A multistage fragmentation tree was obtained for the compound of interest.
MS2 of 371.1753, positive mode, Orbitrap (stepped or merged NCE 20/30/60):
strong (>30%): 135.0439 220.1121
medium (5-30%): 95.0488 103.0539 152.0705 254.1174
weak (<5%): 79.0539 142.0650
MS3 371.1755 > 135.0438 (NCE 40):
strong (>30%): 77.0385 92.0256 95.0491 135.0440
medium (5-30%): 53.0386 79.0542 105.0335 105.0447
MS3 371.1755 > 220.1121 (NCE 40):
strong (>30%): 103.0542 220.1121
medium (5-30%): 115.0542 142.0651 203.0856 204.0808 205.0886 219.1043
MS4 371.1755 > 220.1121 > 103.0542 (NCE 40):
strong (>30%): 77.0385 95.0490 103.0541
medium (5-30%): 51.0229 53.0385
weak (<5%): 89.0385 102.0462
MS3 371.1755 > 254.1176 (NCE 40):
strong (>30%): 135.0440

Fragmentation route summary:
C24H23N2O2+ -(C16H16N2)-> C8H7O2+
C24H23N2O2+ -(C8H9NO2)-> C16H14N+ -(C8H7N)-> C8H7+
C24H23N2O2+ -(C8H7N)-> C16H16NO2+
1. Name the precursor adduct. [M+H]+
2. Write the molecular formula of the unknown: C24H22N2O2
3. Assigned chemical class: Organoheterocyclic compounds > Indoles and derivatives
4. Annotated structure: COc1ccccc1C(=O)NCC(c1ccccc1)c1c[nH]c2ccccc12
